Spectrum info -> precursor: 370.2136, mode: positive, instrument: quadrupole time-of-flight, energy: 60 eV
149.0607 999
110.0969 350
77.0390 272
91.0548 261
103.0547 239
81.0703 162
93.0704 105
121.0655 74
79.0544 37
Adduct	[M+H]+
Neutral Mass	369.2052
Formula	C21H27N3O3
Diagnostic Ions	91.0548 = benzyl/tropylium; 77.0390 = phenyl
Rdbe	10
Smiles	CCc1ccc(O)c(C(=O)N2CC3CCCC3(c3nc(C(C)C)no3)C2)c1
